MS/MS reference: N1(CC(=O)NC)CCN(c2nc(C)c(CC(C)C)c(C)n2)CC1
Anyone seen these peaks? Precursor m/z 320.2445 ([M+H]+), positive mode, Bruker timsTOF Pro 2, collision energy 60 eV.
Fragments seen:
94.066, 0.04; 121.077, 0.05; 122.084, 0.06; 136.088, 0.04; 137.096, 0.09; 148.088, 0.03; 149.095, 0.04; 160.087, 0.06; 161.096, 0.11; 162.103, 1.00; 163.111, 0.65; 174.103, 0.03; 175.110, 0.02; 180.150, 0.03; 188.119, 0.34; 189.126, 0.23; 192.150, 0.04; 203.130, 0.03; 206.166, 0.15; 232.182, 0.07
Collision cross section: 187.5
